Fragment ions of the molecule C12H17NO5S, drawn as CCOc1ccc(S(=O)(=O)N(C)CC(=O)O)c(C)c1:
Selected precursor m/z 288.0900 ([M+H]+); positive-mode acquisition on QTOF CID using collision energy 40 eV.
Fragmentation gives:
**s 30-100%** 107.0499
**m 5-30%** 77.0395; 79.0549; 91.0550; 123.0444; 135.0808
